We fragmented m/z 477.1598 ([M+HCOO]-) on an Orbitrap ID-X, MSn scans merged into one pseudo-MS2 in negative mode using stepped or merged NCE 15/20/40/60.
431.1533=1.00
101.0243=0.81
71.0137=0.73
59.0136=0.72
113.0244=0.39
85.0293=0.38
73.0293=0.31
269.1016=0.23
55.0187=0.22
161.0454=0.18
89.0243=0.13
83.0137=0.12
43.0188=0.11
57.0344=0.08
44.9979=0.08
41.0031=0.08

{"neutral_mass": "432.1632", "candidate_formulas": "C14H28ClF2N6O3P (-0.3 ppm), C16H20N10O5 (-0.5 ppm), C22H18F2N8 (-1.5 ppm), C19H28O11 (-3.6 ppm), C21H26Cl2N6 (+4.6 ppm); 98 CHNOPSFCl formulas within 5 ppm", "formula": "C19H28O11", "fragments": "113.0244 C5H5O3-; 101.0243 C4H5O3-; 85.0293 C4H5O2-; 71.0137 C3H3O2-; 59.0136 C2H3O2-", "rdbe": "6", "smiles": "OCC1OC(OCC2OC(OCc3ccccc3)C(O)C(O)C2O)C(O)C(O)C1O", "name": "Benzyl gentiobioside"}
